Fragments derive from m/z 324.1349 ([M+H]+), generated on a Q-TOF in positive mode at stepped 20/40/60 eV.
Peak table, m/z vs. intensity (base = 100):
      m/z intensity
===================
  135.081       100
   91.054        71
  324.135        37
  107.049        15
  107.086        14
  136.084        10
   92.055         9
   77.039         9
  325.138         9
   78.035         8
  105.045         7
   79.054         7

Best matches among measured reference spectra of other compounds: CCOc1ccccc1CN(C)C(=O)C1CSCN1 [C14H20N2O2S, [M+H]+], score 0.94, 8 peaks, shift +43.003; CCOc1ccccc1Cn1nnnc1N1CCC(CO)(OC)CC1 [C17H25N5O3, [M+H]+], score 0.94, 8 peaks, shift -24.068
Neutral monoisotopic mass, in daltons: 323.1270
Proposed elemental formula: C18H17N3O3
Are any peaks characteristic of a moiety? 91.054 = benzyl/tropylium; 77.039 = phenyl
Please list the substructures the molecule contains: amide; benzene ring; pyridine
Structure, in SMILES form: CCOc1ccccc1CNC(=O)c1cc(-c2ccccn2)no1
